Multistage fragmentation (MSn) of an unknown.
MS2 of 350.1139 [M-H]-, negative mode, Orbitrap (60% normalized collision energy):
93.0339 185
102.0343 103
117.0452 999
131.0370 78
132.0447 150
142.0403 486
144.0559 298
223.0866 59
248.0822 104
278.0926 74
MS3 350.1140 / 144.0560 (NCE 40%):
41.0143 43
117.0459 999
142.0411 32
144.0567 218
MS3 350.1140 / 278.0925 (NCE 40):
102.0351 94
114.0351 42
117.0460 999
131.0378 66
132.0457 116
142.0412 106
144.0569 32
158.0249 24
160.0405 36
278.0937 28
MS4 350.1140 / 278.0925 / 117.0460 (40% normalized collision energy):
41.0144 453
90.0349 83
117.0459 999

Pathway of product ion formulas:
C19H16N3O4-, minus C11H10O4 gives C8H6N3-
C19H16N3O4-, minus C3H4O2 gives C16H12N3O2-
Question: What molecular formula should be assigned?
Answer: C19H17N3O4
Question: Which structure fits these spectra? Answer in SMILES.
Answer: CCOC(=O)c1nc(NCc2ccc3c(c2)OCO3)c2ccccc2n1
Question: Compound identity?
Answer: ETHYL 4-{[(2H-1,3-BENZODIOXOL-5-YL)METHYL]AMINO}QUINAZOLINE-2-CARBOXYLATE
